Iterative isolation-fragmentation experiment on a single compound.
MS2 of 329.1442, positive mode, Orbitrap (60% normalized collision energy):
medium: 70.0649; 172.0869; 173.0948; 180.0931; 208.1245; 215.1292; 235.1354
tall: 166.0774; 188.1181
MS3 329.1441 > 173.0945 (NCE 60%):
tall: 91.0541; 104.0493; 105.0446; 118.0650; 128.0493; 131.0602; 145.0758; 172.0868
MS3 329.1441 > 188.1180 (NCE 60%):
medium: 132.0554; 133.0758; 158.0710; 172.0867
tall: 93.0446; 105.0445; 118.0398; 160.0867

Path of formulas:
C14H22FN4O2S+ -(C4H11FNO2S)-> C10H11N3+
C14H22FN4O2S+ -(C3H8FNO2S)-> C11H14N3+
ADDUCT: [M+H]+
FORMULA: C14H21FN4O2S
SMILES: CN(C1CCN(c2ncnc(C3CC3)c2F)CC1)S(C)(=O)=O
